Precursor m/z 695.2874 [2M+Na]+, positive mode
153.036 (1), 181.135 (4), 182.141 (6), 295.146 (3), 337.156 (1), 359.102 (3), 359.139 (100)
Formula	C17H21FN2O4
Rdbe	8
Smiles	COc1cccc(C(=O)N2CCC3OCCN(C(C)=O)C3C2)c1F
Name	1-[6-(2-fluoro-3-methoxybenzoyl)-octahydro-2H-pyrido[4,3-b][1,4]oxazin-4-yl]ethan-1-one
Instrument	Bruker timsTOF Pro 2
Collision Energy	60 eV
Ccs	249.8
